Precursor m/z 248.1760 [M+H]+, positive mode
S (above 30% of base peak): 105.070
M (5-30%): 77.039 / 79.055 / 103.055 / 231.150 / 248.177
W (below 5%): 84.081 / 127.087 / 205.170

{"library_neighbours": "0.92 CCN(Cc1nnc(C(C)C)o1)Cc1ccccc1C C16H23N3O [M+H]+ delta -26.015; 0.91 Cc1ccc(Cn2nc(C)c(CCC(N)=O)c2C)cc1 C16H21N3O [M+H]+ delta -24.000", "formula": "C14H21N3O", "fragments": "231.150 C14H19N2O+, 105.070 C8H9+, 103.055 C8H7+, 79.055 C6H7+, 77.039 C6H5+", "neutral_losses": "H3N (ammonia) to 231.150", "diagnostic_ions": "77.039 = phenyl", "smiles": "C1CC(NCc2ccccc2C)CCN1C(N)=O", "instrument": "Bruker timsTOF Pro 2", "collision_energy": "20/40/60 eV combined", "ccs": "156.7"}
